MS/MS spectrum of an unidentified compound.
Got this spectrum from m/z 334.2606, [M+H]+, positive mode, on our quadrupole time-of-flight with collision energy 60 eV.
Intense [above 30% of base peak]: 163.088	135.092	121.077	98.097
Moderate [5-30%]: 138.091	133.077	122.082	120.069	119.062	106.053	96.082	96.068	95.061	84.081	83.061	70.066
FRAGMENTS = 135.092 C8H11N2+; 121.077 C7H9N2+; 98.097 C6H12N+
DIAGNOSTIC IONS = 84.081 = tetrahydropyridinium (piperidine type)
FORMULA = C18H31N5O
RDBE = 6
SMILES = CN1CCC(NCC2CCC(=O)N(CC)C2c2nccn2C)CC1
NAME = (5R,6S)-1-ethyl-6-(1-methyl-1H-imidazol-2-yl)-5-{[(1-methylpiperidin-4-yl)amino]methyl}piperidin-2-one
